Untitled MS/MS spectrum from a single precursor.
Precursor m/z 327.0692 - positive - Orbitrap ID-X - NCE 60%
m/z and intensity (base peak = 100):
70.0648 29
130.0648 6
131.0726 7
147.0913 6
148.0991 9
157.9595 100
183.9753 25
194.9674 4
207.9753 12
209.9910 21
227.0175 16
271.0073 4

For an [M+H]+ ion, the uncharged species has mass 327.0692 - 1.0073 = 326.0619 Da.
Elemental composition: C14H19BrN2O2, -3.3 ppm, RDBE 6.
Main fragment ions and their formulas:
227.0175 C9H12BrN2+, loss of a Boc group, as isobutene + CO2 (C5H8O2)
209.9910 C9H9BrN+, loss of C5H11NO2
207.9753 C9H7BrN+, loss of C5H13NO2
183.9753 C7H7BrN+, loss of C7H13NO2
157.9595 C5H5BrN+, loss of C9H15NO2
148.0991 C9H12N2+, loss of C5H8BrO2
147.0913 C9H11N2+, loss of C5H9BrO2
131.0726 C9H9N+, loss of C5H11BrNO2
70.0648 C4H8N+, loss of C10H12BrNO2; pyrrolinium (proline/pyrrolidine immonium)
Our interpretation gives (R)-tert-butyl 2-(5-bromopyridin-3-yl)pyrrolidine-1-carboxylate (C14H19BrN2O2): CC(C)(C)OC(=O)N1CCCC1c1cncc(Br)c1
